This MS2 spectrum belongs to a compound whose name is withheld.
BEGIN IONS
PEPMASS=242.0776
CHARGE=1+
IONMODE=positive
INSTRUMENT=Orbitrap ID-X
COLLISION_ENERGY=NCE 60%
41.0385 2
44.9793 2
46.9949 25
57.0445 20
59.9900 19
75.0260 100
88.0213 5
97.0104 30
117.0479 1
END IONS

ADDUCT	[M+H]+
FORMULA	C10H15N3S2
SMILES	C1N=C(SCC)NCN1Cc1cccs1
